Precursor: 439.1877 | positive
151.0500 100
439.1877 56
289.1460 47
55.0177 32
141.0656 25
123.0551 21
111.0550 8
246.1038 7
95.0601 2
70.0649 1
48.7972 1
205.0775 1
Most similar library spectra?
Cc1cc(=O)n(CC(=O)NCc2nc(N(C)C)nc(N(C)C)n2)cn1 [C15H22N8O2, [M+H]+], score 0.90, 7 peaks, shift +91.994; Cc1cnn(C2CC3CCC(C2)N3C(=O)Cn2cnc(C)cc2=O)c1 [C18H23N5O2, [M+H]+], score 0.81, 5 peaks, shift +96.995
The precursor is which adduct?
[M+H]+
What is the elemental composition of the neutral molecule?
C22H23FN6O3
What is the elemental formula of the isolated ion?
C22H24FN6O3+
Major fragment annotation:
289.1460 C15H18FN4O+; 246.1038 C13H13FN3O+; 151.0500 C7H7N2O2+; 123.0551 C6H7N2O+; 111.0550 C5H7N2O+; 55.0177 C3H3O+
Structure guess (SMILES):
COc1ccc(-c2ncnc(N3CCN(C(=O)Cn4cnc(C)cc4=O)CC3)c2F)cc1
Which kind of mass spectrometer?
Orbitrap ID-X
Collision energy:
NCE 20/30/60 merged
